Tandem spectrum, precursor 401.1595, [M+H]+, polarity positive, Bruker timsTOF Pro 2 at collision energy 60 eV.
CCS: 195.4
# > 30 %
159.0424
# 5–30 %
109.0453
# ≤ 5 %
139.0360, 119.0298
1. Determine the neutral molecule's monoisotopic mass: 400.1511
2. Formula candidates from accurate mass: C17H31Cl2FN2OS (+1.0 ppm), C21H19F3N4O (+2.8 ppm), C16H20N10OS (-5.0 ppm), C17H22F2N4O5 (-9.0 ppm), C20H27Cl2FN2O (+9.4 ppm); 135 CHNOPSFCl formulas within 10 ppm
3. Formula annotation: C21H19F3N4O
4. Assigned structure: CCCCc1nc2c3ccccc3n(Cc3cccc(C(F)(F)F)c3)c(=O)n2n1
